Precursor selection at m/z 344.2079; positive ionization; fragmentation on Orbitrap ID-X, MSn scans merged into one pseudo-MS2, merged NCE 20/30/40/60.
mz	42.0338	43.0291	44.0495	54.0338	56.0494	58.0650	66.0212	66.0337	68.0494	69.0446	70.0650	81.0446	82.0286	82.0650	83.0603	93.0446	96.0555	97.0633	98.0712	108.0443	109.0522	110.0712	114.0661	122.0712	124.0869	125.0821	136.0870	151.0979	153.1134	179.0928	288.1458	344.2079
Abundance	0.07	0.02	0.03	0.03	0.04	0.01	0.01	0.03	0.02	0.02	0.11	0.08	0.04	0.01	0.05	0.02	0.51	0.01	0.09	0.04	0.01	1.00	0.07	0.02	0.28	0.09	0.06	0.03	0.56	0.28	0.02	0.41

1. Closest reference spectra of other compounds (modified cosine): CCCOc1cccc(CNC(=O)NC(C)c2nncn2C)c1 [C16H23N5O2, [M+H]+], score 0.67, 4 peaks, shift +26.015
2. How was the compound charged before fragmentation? [M+H]+
3. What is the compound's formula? C18H25N5O2
4. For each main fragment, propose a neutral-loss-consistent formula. 153.1134 C7H13N4+; 110.0712 C5H8N3+; 96.0555 C4H6N3+
5. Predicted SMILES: CCC(C)Oc1ccc(NC(=O)N2CCCn3nc(N)cc3C2)cc1
